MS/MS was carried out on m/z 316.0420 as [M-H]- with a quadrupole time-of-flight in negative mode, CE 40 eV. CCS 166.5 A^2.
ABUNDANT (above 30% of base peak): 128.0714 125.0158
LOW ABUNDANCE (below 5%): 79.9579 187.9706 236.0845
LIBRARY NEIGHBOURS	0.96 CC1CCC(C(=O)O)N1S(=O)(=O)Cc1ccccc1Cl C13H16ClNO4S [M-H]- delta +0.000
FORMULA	C13H16ClNO4S
PRECURSOR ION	C13H15ClNO4S-
SMILES	O=C(O)C1CCCCN1S(=O)(=O)Cc1ccccc1Cl
